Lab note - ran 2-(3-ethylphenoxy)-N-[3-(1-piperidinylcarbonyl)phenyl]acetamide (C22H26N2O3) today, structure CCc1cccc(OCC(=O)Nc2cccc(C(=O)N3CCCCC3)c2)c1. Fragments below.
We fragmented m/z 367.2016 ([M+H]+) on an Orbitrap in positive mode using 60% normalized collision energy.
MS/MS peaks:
69.070;277[C5H9+] 79.054;228[C6H7+] 105.057;195[C7H7N+] 105.070;259[C8H9+] 112.076;169[C6H10NO+]
120.044;138[C7H6NO+] 123.080;124[C8H11O+] 132.044;185[C8H6NO+] 133.052;199[C8H7NO+] 133.065;339[C9H9O+]
133.076;132[C8H9N2+] 134.060;165[C8H8NO+] 135.080;188[C9H11O+] 160.039;523[C9H6NO2+] 204.126;187[C12H16N2O+]
245.129;1000[C14H17N2O2+]
